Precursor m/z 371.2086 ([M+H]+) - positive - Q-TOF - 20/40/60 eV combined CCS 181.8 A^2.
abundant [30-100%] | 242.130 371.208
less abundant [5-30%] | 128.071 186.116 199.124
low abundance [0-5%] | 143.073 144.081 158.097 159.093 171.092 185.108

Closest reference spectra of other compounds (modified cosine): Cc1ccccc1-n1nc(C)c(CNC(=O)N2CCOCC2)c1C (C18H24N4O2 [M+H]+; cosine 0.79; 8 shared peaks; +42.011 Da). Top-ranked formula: C20H26N4O3. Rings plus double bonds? 10. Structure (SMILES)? Cc1cc(C)n(-c2ccc(CCNC(=O)C(=O)N3CCC(CO)C3)cc2)n1.
